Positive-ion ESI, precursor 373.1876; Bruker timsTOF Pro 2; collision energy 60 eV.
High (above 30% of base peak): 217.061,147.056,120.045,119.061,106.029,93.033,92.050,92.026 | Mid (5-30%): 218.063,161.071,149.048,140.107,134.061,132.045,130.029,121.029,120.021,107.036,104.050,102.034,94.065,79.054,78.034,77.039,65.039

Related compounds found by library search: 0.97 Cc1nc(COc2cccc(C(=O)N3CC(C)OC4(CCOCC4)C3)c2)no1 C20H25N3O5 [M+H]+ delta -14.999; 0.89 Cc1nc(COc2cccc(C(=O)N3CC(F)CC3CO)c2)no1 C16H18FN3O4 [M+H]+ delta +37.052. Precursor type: [M+H]+. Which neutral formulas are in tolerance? C19H24N4O4 (+1.5 ppm), C13H29ClN4O6 (+7.4 ppm), C16H34Cl2N2OS (+9.2 ppm), C24H24N2O2 (-9.3 ppm); 71 CHNOPSFCl formulas within 10 ppm. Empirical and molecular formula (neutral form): C19H24N4O4. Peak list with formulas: 217.061 C11H9N2O3+; 120.045 C7H6NO+; 119.061 C7H7N2+; 106.029 C6H4NO+; 92.050 C6H6N+. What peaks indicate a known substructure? 77.039 = phenyl. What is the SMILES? Cc1nc(COc2cccc(C(=O)NCC3CN(C4CC4)CCO3)c2)no1.
